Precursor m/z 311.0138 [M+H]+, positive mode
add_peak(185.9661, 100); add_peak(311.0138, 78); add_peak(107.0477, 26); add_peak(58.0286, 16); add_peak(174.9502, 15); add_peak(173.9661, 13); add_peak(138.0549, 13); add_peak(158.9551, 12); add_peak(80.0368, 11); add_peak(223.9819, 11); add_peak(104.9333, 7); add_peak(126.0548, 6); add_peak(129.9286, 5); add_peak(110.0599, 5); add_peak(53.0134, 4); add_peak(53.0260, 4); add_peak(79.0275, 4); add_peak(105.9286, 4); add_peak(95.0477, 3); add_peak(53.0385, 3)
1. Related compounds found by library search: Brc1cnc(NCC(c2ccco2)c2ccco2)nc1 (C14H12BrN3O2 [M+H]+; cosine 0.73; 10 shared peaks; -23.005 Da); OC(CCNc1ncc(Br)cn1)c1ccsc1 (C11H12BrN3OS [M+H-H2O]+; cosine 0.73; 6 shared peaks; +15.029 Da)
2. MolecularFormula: C11H11BrN4O2
3. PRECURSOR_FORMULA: C11H12BrN4O2+
4. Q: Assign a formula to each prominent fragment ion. 185.9661 C5H5BrN3+, 107.0477 C5H5N3+, 58.0286 C2H4NO+
5. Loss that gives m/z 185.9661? C6H7NO2
6. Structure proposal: CN1C(=O)C2CN(c3ncc(Br)cn3)CC2C1=O
7. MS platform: Orbitrap ID-X, MSn scans merged into one pseudo-MS2
8. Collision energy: NCE 20/40/45/60 merged
